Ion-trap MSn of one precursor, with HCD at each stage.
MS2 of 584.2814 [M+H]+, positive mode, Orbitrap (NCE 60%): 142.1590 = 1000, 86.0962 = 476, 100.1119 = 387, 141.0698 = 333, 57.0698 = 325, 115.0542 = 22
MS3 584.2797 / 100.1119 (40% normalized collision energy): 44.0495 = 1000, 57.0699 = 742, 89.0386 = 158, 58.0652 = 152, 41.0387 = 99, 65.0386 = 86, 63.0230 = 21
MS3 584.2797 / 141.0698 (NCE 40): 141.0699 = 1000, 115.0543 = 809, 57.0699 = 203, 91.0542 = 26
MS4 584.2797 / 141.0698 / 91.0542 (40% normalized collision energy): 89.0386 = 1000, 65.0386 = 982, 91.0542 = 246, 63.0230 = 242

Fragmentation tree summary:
C33H44Cl2N3O2+, minus C27H30Cl2N2O2 gives C6H14N+
C33H44Cl2N3O2+, minus C22H35Cl2N3O2 gives C11H9+, minus C4H2 gives C7H7+
Formula: C33H43Cl2N3O2
Smiles: CC(C)CN(CC(=O)N1CCN(CC(OCc2ccc3ccccc3c2)c2ccc(Cl)cc2Cl)CC1)CC(C)C
